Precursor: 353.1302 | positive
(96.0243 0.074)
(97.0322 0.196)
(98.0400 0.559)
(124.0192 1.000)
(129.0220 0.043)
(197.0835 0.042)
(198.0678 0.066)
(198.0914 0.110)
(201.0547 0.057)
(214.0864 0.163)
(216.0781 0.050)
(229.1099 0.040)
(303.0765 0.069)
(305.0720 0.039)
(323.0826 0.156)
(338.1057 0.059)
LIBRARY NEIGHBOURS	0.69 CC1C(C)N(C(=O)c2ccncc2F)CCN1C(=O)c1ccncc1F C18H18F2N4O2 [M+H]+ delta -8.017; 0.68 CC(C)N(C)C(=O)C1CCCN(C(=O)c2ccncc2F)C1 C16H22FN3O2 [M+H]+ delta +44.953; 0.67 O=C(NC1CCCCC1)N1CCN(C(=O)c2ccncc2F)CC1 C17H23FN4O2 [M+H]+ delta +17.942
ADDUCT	[M+H]+
NEUTRAL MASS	352.1223
CANDIDATE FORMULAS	C17H18F2N2O4 (-1.5 ppm), C20H17FN2O3 (+1.7 ppm), C12H21F5N2O2S (-4.2 ppm); 46 CHNOPSFCl formulas within 5 ppm
FORMULA	C20H17FN2O3
PRECURSOR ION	C20H18FN2O3+
GROUPS	amide, methoxy, benzene ring, pyridine, aryl fluoride
SMILES	COc1ccc(OC)c(-c2ccc(NC(=O)c3ccncc3F)cc2)c1
NAME	Synta66
INSTRUMENT	Orbitrap ID-X
COLLISION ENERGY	NCE 45
